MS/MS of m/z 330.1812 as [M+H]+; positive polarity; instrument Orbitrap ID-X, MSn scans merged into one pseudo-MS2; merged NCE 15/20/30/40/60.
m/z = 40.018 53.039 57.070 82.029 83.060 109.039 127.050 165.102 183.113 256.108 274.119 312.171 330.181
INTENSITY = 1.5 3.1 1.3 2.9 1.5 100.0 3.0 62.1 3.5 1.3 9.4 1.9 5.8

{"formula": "C18H23N3O3", "rdbe": "9", "smiles": "O=C(NCC(C(=O)O)c1ccccc1)c1cnn(C(C)(C)C)c1C", "name": "3-[(1-tert-butyl-5-methyl-1H-pyrazol-4-yl)formamido]-2-phenylpropanoic acid"}
